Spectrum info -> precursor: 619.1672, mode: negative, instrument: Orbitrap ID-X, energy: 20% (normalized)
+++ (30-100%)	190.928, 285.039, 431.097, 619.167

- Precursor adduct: [M-H]-
- Neutral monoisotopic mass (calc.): 620.1741
- State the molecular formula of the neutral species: C29H32O15
- Classification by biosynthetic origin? Shikimates and Phenylpropanoids / Flavonoids
- Structure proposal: CC(=O)OC1C(C)OC(Oc2c(-c3ccc(O)cc3)oc3cc(OC4OC(C)C(O)C(O)C4O)cc(O)c3c2=O)C(O)C1O
- Organism(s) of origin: Epimedium sutchuenense, Dryopteris crassirhizoma
